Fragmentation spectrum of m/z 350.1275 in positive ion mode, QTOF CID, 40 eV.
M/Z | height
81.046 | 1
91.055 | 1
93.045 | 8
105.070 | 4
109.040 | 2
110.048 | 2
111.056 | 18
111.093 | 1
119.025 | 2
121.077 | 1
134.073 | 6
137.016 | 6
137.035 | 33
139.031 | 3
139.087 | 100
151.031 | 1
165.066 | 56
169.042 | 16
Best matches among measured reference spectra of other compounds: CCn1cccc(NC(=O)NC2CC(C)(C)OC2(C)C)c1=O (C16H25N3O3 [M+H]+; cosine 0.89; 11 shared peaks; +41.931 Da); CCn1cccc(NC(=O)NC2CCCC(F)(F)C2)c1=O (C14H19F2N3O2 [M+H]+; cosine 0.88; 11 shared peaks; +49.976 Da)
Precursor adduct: [M+H]+
What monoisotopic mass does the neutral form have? 349.1193
What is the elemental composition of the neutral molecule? C17H20ClN3O3
Inferred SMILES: CCn1cccc(NC(=O)NC(COC)c2ccc(Cl)cc2)c1=O
Compound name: 1-[1-(4-chlorophenyl)-2-methoxyethyl]-3-(1-ethyl-2-oxo-1,2-dihydropyridin-3-yl)urea
